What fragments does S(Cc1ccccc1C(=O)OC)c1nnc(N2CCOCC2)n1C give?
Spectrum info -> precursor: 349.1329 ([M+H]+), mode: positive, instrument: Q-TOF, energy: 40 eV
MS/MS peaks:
91.055 16
119.049 28
149.060 100
215.097 3
Ion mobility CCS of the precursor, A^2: 181.1
